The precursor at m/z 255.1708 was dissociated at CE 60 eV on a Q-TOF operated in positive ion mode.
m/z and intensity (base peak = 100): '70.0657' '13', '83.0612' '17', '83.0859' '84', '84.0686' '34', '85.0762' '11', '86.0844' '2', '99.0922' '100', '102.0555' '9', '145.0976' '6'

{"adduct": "[M+H]+", "formula": "C13H22N2O3", "smiles": "O=C(O)CN1CCN(C(=O)C2CCCCC2)CC1", "name": "2-(4-cyclohexanecarbonylpiperazin-1-yl)acetic acid"}
